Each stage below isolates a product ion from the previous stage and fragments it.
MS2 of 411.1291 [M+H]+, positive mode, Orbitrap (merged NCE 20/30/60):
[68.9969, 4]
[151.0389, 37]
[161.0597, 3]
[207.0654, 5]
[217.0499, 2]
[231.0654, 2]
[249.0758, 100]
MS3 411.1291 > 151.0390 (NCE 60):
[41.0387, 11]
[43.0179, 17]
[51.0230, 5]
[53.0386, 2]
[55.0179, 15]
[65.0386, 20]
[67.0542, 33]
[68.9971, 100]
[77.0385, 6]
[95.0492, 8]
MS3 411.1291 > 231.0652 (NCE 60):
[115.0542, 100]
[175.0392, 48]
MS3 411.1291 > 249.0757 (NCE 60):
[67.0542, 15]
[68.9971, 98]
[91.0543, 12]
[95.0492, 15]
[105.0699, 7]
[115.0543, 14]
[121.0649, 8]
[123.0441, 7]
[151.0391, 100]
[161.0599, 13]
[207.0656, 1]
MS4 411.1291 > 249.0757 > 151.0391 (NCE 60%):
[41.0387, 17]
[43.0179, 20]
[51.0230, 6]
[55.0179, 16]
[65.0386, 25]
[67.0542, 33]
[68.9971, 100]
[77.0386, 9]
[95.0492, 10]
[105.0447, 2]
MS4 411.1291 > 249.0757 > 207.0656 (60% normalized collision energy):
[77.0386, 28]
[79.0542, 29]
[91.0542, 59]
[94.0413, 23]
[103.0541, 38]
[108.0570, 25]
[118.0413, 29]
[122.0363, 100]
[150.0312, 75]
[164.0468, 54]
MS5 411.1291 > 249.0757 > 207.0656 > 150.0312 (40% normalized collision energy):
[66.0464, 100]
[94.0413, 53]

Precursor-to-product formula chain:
C19H23O10+ -(C11H16O7)-> C8H7O3+
C19H23O10+ -(C6H12O6)-> C13H11O4+
C19H23O10+ -(C6H10O5)-> C13H13O5+ -(C5H6O2)-> C8H7O3+
C19H23O10+ -(C6H10O5)-> C13H13O5+ -(C2H2O)-> C11H11O4+ -(C3H5O)-> C8H6O3+
FORMULA	C19H22O10
SMILES	COc1cc(-c2c(C)cc(O)cc2OC2OC(CO)C(O)C(O)C2O)oc(=O)c1
NAME	Aloenin
